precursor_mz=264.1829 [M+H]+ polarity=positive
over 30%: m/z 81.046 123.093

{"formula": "C13H21N5O", "fragments": "123.093 C7H11N2+; 81.046 C4H5N2+", "smiles": "CCCn1cc(CNc2nnc(C(C)(C)C)o2)cn1", "instrument": "Bruker timsTOF Pro 2", "collision_energy": "20/40/60 eV combined"}
